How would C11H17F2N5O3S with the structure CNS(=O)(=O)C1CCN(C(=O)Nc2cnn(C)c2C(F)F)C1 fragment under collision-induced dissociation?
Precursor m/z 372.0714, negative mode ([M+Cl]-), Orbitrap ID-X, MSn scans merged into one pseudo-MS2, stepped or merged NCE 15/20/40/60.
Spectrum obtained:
372.0709, 11 / 336.0947, 39 / 163.0624, 9 / 163.0545, 63 / 93.9967, 100 / 92.9891, 12 / 64.9702, 29 / 63.9624, 63
